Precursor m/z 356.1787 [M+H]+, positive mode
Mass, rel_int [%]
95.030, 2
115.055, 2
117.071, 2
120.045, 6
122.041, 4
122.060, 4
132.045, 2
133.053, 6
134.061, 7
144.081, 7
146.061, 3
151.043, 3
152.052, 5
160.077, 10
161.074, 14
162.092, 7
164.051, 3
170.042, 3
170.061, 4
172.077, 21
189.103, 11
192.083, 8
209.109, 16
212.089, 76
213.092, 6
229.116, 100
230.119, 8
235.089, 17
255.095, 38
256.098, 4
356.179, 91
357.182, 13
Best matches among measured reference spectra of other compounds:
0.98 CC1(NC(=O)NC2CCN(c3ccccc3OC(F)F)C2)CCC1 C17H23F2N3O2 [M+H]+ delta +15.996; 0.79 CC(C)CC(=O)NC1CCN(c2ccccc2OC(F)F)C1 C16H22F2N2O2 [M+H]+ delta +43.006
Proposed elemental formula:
C17H23F2N3O3
Precursor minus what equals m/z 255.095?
C5H11NO
Write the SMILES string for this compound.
O=C(NC1CCOCC1)NC1CCN(c2ccccc2OC(F)F)C1
Name:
3-{1-[2-(difluoromethoxy)phenyl]pyrrolidin-3-yl}-1-(oxan-4-yl)urea
Instrument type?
Bruker timsTOF Pro 2
Energy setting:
20/40/60 eV combined
CCS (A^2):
182.0
